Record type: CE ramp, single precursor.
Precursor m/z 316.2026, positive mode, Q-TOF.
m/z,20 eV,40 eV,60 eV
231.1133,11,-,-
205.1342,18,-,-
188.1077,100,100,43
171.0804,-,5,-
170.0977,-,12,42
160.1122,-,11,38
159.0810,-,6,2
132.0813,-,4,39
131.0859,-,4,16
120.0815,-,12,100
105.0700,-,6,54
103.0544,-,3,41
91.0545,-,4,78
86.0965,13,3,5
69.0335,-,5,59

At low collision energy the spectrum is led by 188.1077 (C12H14NO+); at high energy, 120.0815 (C8H10N+) takes over.
1. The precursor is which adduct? [M+H]+
2. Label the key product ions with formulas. 231.1133 C13H15N2O2+; 205.1342 C12H17N2O+; 188.1077 C12H14NO+; 170.0977 C12H12N+; 160.1122 C11H14N+; 132.0813 C9H10N+; 131.0859 C10H11+; 120.0815 C8H10N+
3. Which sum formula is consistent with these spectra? C18H25N3O2
4. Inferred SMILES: O=C(NCC1CCC1)NC(CN1CCCC1=O)c1ccccc1
